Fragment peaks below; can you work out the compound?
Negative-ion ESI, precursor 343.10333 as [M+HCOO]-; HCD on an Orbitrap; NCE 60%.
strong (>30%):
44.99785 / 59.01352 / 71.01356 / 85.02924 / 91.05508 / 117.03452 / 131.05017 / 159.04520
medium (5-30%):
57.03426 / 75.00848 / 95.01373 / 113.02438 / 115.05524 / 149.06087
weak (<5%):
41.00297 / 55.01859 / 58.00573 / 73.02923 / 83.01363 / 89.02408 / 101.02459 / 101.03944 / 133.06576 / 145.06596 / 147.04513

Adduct [M+HCOO]- -> M = 343.10333 - 44.9982 = 298.1051 Da
5 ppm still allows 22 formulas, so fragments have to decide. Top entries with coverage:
C14H18O7 -0.4 ppm, 100%
C15H22O2S2 -3.3 ppm, 100%
C11H10N10O +4.1 ppm, 100%
C15H14N4O3 -4.9 ppm, 100%
Tie-break: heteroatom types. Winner C14H18O7 (-0.4 ppm, RDBE 6); runner-up C15H22O2S2 needs more element kinds.
So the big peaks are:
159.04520 C10H7O2-, loss of C5H12O7
131.05017 C9H7O-, loss of C6H12O8
117.03452 C8H5O-, loss of C7H14O8
91.05508 C7H7-, loss of C8H12O9
71.01356 C3H3O2-, loss of C12H16O7
59.01352 C2H3O2-, loss of C13H16O7; acetate or sugar cross-ring ion
44.99785 CHO2-, loss of C14H18O7
Candidate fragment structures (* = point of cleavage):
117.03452 *C(=O)Cc1ccccc1
91.05508 *Cc1ccccc1
Our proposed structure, O=C(Cc1ccccc1)OC1C(O)OC(CO)C(O)C1O, matches the formula C14H18O7.
